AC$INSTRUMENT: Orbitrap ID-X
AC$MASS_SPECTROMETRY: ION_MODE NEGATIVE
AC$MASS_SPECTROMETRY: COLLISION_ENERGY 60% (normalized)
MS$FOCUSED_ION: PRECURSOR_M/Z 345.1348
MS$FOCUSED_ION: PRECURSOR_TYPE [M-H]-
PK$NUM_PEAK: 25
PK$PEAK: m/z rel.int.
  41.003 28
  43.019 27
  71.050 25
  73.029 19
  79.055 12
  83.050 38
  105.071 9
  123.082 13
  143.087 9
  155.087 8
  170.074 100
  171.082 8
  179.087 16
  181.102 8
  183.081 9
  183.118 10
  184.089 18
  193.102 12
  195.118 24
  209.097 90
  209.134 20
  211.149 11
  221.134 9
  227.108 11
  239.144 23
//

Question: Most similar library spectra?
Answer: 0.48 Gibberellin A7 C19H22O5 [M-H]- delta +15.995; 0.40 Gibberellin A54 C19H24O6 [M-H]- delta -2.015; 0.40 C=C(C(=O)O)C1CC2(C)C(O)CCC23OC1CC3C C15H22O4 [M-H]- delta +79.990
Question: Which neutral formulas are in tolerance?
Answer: C12H22N6O4S (-0.7 ppm), C12H28ClN2O5P (-1.0 ppm), C19H22O6 (+1.3 ppm), C16H23FO7 (-2.0 ppm), C11H25F2N4O2PS (+4.9 ppm); 36 CHNOPSFCl formulas within 5 ppm
Question: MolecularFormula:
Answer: C19H22O6
Question: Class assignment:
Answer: Diterpenoids
Question: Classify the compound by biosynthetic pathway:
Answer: Terpenoids > Diterpenoids
Question: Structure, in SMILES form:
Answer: C=C1CC23CC1C(O)CC2C12C=CC(O)C(C)(C(=O)O1)C2C3C(=O)O
Question: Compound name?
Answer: Gibberellin A30
Question: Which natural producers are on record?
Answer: Prunus persica, Prunus cerasus, Ipomoea alba
